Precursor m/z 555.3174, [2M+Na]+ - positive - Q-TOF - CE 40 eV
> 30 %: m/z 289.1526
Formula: C14H22N2O3
Fragments: 289.1526 C14H22N2NaO3+
